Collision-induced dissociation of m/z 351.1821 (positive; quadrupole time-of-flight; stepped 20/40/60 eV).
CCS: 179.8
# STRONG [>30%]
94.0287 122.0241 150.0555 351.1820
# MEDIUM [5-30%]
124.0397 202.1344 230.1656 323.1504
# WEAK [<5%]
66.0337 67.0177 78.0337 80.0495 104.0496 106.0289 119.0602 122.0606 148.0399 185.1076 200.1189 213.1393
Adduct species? [M+H]+
Monoisotopic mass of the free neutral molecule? 350.1743
Formula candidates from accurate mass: C13H27F4N2O2P (+0.6 ppm), C11H24FN8O2P (+1.2 ppm), C20H22N4O2 (+1.6 ppm), C9H25ClF2N8O2 (-2.5 ppm), C19H27ClN2O2 (-3.7 ppm); 48 CHNOPSFCl formulas within 10 ppm
What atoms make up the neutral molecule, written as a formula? C20H22N4O2
Major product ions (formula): 150.0555 C8H8NO2+; 122.0241 C6H4NO2+; 94.0287 C5H4NO+
SMILES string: CCOc1ncccc1C(=O)N1CCC(c2nc3ccccc3[nH]2)CC1
